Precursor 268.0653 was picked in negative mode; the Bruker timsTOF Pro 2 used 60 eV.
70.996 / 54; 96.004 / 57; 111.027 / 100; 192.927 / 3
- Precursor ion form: [M-H]-
- Formulas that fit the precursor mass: C12H15NO4S (+1.5 ppm), C13H8FN5O (+4.8 ppm), C9H14ClF2N3O2 (-6.3 ppm); 23 CHNOPSFCl formulas within 10 ppm
- What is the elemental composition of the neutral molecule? C12H15NO4S
- Fragment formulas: 111.027 C6H7S-, 96.004 C5H4S-
- What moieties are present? carboxylic acid, amide, morpholine, thiophene
- Which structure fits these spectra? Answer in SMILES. Cc1cc(C(=O)N2CCOC(C(=O)O)C2)sc1C
- Title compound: 4-(4,5-dimethylthiophene-2-carbonyl)morpholine-2-carboxylic acid
